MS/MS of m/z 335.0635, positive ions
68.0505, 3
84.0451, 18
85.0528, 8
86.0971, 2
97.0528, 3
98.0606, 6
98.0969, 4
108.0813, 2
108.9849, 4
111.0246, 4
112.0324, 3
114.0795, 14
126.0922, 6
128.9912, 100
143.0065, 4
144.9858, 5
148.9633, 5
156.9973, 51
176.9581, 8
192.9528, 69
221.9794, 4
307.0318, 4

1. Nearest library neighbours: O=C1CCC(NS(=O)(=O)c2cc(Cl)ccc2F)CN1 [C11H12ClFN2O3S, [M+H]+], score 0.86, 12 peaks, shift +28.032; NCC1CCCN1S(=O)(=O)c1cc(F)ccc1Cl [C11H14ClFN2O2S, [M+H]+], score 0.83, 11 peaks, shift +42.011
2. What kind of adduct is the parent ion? [M+H]+
3. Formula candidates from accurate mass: C10H11FN4O8 (+0.4 ppm), C10H19FO7S2 (+1.8 ppm), C13H16ClFN2O3S (+2.4 ppm), C10H14N4O7S (-6.3 ppm); 111 CHNOPSFCl formulas within 10 ppm
4. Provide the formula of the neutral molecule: C13H16ClFN2O3S
5. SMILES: O=S(=O)(c1cc(F)ccc1Cl)N1CC(NC2CCOC2)C1
6. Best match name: 1-(2-chloro-5-fluorobenzenesulfonyl)-N-(oxolan-3-yl)azetidin-3-amine
7. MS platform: Bruker timsTOF Pro 2
8. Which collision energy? 40 eV
